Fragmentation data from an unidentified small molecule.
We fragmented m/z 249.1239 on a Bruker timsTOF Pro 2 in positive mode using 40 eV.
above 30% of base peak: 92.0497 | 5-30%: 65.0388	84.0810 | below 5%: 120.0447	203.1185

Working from [M+H]+: M = 249.1239 - 1.0073 = 248.1166 Da.
The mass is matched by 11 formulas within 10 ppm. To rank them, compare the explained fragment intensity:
C13H16N2O3 +2.1 ppm, 100%
C11H13FN6 -7.9 ppm, 100%
C7H17N6O2P +6.3 ppm, 96%
C11H18F2N2S +3.0 ppm, 94%
NOTE: C13H16N2O3 and C11H13FN6 tie on coverage -> reporting C13H16N2O3 (+2.1 ppm, RDBE 7)
Major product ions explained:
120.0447 C7H6NO+, loss of C6H11NO2
92.0497 C6H6N+, loss of C7H11NO3
84.0810 C5H10N+, loss of C8H7NO3; tetrahydropyridinium (piperidine type)
65.0388 C5H5+, loss of C8H12N2O3
Substructures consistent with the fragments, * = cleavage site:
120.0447 *C(=O)c1cccc(C)n1
92.0497 *c1cccc(C)n1
84.0810 *C1CCCCN1*
Spectrum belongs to 1-(6-methylpyridine-2-carbonyl)piperidine-2-carboxylic acid (C13H16N2O3); structure given as Cc1cccc(C(=O)N2CCCCC2C(=O)O)n1.
